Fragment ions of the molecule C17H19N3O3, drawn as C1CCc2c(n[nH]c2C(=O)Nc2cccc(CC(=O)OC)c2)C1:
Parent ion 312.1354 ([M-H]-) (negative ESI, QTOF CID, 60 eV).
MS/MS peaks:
**> 30 %** 93.0464; 105.0586; 119.0614; 121.0776; 158.0250
**5–30 %** 117.0464
**≤ 5 %** 78.0344; 80.0504
